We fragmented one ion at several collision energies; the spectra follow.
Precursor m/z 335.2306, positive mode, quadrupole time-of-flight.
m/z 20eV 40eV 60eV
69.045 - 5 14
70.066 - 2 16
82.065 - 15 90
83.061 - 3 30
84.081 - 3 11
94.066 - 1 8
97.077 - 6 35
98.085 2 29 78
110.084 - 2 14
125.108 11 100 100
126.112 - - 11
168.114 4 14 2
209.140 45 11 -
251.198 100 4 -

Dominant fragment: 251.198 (C12H23N6+) at low energy, 125.108 (C7H13N2+) at high energy.
1. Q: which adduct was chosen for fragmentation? [M+H]+
2. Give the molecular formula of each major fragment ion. 251.198 C12H23N6+; 209.140 C10H17N4O+; 168.114 C8H14N3O+; 125.108 C7H13N2+; 110.084 C6H10N2+; 98.085 C5H10N2+; 97.077 C5H9N2+; 84.081 C5H10N+
3. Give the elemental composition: C15H26N8O
4. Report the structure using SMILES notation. CCCCn1nnnc1CN1CCN(C(C)c2nc(C)no2)CC1
